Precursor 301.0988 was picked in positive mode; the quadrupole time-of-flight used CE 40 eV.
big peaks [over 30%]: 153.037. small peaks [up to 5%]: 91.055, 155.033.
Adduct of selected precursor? [M+Na]+. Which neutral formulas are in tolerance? C8H17F3N2O5 (+2.2 ppm), C14H18N2O2S (+2.4 ppm), C12H20FO4P (+4.5 ppm), C9H18F4N2OS (+7.1 ppm); 28 CHNOPSFCl formulas within 10 ppm. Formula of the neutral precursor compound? C14H18N2O2S. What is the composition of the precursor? C14H18N2NaO2S+. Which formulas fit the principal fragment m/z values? 153.037 C8H9OS+. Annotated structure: CCc1cc(C(=O)N(C)Cc2cc(C)on2)sc1C.
